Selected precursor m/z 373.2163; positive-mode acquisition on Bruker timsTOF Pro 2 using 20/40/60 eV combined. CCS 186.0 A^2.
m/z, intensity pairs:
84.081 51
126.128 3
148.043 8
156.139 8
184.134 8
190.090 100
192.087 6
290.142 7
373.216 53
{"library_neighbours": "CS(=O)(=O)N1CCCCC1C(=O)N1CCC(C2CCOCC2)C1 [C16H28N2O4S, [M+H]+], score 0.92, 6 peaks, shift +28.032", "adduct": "[M+H]+", "neutral_mass": "372.2083", "formula": "C18H32N2O4S", "fragments": "190.090 C8H16NO2S+, 148.043 C5H10NO2S+, 84.081 C5H10N+", "smiles": "CCCS(=O)(=O)N1CCCCC1C(=O)N1CCCC2(CCOCC2)C1", "name": "2-[1-(propane-1-sulfonyl)piperidine-2-carbonyl]-9-oxa-2-azaspiro[5.5]undecane"}
